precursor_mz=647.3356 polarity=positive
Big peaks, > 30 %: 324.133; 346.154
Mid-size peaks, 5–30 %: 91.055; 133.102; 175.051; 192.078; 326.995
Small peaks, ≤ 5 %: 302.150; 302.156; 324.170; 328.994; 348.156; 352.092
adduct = [2M+H]+
formula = C19H21N3O2
fragments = 192.078 C9H10N3O2+, 175.051 C9H7N2O2+, 133.102 C10H13+, 91.055 C7H7+
diagnostic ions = 91.055 = benzyl/tropylium
name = 2-(3-cyano-4-methyl-2-oxo-1,2-dihydropyridin-1-yl)-N-(1-phenylbutyl)acetamide
smiles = CCCC(NC(=O)Cn1ccc(C)c(C#N)c1=O)c1ccccc1
instrument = Bruker timsTOF Pro 2
collision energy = 40 eV
ccs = 247.9
